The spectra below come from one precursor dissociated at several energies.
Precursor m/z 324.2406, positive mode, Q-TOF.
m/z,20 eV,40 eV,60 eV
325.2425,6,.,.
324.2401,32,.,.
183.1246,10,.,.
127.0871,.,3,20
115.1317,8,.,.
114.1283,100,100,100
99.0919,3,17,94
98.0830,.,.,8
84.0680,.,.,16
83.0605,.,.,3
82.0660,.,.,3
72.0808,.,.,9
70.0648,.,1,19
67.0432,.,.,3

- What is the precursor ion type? [M+H]+
- Fragmentation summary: 183.1246 C8H15N4O+; 127.0871 C6H11N2O+; 114.1283 C7H16N+; 99.0919 C5H11N2+; 84.0680 C4H8N2+; 70.0648 C4H8N+
- What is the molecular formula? C16H29N5O2
- Deduced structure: C1CN(C(=O)C(CC(C)(C)C)NC)CCN1Cc1nc(C)no1
